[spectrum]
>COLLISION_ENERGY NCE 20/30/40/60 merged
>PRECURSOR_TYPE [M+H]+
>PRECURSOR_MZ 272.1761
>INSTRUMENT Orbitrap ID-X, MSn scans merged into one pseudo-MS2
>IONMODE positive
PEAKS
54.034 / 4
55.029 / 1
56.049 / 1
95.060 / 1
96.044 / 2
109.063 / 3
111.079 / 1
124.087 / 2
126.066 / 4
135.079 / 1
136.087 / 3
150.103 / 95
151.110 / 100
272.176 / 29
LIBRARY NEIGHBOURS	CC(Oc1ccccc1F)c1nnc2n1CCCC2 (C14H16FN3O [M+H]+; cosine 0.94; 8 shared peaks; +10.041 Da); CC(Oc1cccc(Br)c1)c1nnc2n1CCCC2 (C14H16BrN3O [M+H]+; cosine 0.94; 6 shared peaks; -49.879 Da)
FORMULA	C16H21N3O
SMILES	Cc1cccc(OC(C)c2nnc3n2CCCC3)c1C
